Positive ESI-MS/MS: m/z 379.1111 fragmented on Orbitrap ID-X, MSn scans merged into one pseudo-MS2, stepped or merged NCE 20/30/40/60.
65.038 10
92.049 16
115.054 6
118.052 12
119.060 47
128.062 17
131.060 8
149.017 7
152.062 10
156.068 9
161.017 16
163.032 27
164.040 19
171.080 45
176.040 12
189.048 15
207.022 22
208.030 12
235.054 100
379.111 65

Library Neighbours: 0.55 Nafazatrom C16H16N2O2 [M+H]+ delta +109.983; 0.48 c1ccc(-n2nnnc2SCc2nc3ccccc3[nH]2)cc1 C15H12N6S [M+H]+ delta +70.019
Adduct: [M+H]+
Candidate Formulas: C21H18N2O3S (0.0 ppm), C10H23N2O11P (-0.3 ppm), C11H23ClN2O10 (-0.8 ppm), C15H21Cl2FN4O2 (+3.3 ppm); 78 CHNOPSFCl formulas within 5 ppm
Formula: C21H18N2O3S
Precursor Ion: C21H19N2O3S+
Rdbe: 14
Groups: carboxylic acid, thioether, benzene ring, imidazole
Smiles: O=C(O)Cn1c(SCCOc2cccc3ccccc23)nc2ccccc21
